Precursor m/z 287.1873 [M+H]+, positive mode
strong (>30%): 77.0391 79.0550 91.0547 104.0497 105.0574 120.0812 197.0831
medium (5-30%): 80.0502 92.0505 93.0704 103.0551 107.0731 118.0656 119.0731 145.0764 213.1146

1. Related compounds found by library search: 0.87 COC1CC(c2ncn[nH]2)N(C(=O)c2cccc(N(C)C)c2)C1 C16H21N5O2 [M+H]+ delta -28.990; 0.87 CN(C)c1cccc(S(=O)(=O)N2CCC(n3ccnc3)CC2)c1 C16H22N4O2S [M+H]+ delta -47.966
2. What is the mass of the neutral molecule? 286.1794
3. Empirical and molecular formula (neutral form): C16H22N4O
4. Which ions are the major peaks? 120.0812 C8H10N+; 105.0574 C7H7N+; 77.0391 C6H5+
5. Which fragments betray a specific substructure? 77.0391 = phenyl
6. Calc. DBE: 8
7. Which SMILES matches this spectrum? CC(C)Cn1nccc1NC(=O)c1cccc(N(C)C)c1
8. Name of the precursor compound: 3-(dimethylamino)-N-[1-(2-methylpropyl)-1H-pyrazol-5-yl]benzamide
9. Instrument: Bruker timsTOF Pro 2
10. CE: 60 eV
11. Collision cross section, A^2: 173.4
